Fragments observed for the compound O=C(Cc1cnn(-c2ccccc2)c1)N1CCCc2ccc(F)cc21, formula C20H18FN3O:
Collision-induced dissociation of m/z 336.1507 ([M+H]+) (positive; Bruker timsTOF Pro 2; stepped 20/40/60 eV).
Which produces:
- +++, >30%: 157.077 336.151 [C20H19FN3O+]
- ++, 5-30%: 77.039 [C6H5+] 124.056 [C7H7FN+] 128.050 130.066 [C9H8N+] 150.035 [C8H5FNO+] 152.087 [C9H11FN+] 185.072 [C11H9N2O+]
- +, <5%: 103.055 [C8H7+] 104.050 117.058 [C8H7N+] 140.050 142.053 150.072 [C9H9FN+] 156.069 [C10H8N2+] 160.056 [C10H7FN+]
Collision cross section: 187.0
